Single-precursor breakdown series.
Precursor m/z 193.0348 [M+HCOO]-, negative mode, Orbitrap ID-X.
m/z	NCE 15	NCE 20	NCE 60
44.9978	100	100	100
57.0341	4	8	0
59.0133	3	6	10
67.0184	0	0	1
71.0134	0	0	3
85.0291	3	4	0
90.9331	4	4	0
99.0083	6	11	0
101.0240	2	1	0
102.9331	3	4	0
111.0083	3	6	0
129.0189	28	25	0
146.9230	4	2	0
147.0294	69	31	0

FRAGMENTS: 147.0294 C5H7O5-; 129.0189 C5H5O4-; 99.0083 C4H3O3-; 59.0133 C2H3O2-; 44.9978 CHO2-
FORMULA: C5H8O5
SMILES: O=C1OC(CO)C(O)C1O
NAME: D-Ribono-1,4-lactone
REPORTED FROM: Austrocedrus chilensis
